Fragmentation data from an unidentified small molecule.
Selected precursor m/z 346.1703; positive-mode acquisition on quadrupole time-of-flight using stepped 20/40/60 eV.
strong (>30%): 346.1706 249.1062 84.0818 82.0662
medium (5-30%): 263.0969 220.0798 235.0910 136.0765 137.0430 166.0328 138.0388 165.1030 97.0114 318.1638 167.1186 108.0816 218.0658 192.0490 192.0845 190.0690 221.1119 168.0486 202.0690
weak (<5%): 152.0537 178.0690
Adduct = [M+H]+
Formula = C17H23N5OS
Groups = amide, secondary amine, piperidine, pyrrolidine, thiophene
Smiles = Cc1c(C(=O)N2CCCC2c2ccsc2)nnn1C1CCNCC1
